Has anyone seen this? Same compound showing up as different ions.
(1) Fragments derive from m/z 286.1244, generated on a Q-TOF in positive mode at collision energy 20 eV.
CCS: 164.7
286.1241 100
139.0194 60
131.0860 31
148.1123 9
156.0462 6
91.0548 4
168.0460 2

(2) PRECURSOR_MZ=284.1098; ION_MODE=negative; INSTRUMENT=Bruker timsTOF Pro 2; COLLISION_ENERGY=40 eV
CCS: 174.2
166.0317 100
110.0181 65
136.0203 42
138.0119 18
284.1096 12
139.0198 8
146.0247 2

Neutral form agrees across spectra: 285.1171 from 286.1244 as [M+H]+, 285.1171 from 284.1098 as [M-H]-.
FORMULA	C17H16FNO2
FRAGMENTS	from the [M+H]+ precursor, 156.0462 C7H7FNO2+, 148.1123 C10H14N+, 139.0194 C7H4FO2+, 131.0860 C10H11+, 91.0548 C7H7+
SMILES	O=C(c1ccc(O)cc1F)N1CC(Cc2ccccc2)C1
